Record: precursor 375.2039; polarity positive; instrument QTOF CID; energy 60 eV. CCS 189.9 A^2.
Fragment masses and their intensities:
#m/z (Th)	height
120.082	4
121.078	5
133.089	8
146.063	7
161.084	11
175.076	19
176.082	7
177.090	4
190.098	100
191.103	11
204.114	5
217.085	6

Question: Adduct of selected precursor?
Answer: [M+H]+
Question: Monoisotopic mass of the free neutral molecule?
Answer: 374.1954
Question: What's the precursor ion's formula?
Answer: C19H27N4O4+
Question: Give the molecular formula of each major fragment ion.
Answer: 204.114 C11H14N3O+, 190.098 C10H12N3O+, 133.089 C9H11N+, 120.082 C8H10N+
Question: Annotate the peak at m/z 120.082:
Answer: C8H10N+
Question: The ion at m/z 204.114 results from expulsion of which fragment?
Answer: C8H13NO3
Question: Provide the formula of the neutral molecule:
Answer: C19H26N4O4
Question: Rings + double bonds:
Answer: 9
Question: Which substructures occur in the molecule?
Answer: carboxylic acid, amide, pyridine, piperidine, pyrazole
Question: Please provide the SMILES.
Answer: Cc1nc2c(c(C)c1CCC(=O)N1CCCC(C(=O)O)C1C)c(=O)[nH]n2C
